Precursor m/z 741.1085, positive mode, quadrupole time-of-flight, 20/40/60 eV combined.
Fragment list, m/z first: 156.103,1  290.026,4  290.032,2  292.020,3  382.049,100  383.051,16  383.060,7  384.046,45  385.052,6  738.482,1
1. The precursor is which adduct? [2M+Na]+
2. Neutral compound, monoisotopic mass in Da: 359.0594
3. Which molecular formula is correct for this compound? C15H18ClNO5S
4. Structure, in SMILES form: O=C(O)c1cc(Cl)cc(S(=O)(=O)N(CC2CCOC2)C2CC2)c1
